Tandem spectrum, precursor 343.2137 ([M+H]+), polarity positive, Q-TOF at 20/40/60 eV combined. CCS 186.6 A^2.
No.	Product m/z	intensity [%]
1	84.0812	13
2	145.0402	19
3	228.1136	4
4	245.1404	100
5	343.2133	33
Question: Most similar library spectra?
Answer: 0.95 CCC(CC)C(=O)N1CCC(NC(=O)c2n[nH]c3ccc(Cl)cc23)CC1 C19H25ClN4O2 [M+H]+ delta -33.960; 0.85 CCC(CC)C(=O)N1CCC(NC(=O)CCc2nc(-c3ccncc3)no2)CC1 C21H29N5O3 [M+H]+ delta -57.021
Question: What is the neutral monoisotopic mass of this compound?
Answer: 342.2056
Question: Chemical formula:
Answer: C19H26N4O2
Question: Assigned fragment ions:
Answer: 245.1404 C13H17N4O+; 228.1136 C13H14N3O+; 145.0402 C8H5N2O+; 84.0812 C5H10N+
Question: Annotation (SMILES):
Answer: CCC(CC)C(=O)N1CCC(NC(=O)c2n[nH]c3ccccc23)CC1
